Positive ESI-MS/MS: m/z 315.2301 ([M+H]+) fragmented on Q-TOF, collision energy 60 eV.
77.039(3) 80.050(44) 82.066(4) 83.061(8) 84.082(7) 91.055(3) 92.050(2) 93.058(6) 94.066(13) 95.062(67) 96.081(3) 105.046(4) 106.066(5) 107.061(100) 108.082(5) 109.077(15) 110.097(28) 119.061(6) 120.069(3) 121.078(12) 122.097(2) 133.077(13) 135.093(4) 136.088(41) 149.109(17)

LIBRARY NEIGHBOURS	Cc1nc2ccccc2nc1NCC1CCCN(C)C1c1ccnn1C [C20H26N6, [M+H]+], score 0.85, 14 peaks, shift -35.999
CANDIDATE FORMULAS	C14H27FN6O (-0.7 ppm), C17H26N6 (+3.0 ppm), C11H28F2N6O2 (-4.3 ppm); 10 CHNOPSFCl formulas within 10 ppm
FORMULA	C17H26N6
NAME	3,6-dimethyl-N-{[(2R,3S)-1-methyl-2-(1-methyl-1H-pyrazol-5-yl)piperidin-3-yl]methyl}pyrazin-2-amine
SMILES	Cc1cnc(C)c(NCC2CCCN(C)C2c2ccnn2C)n1
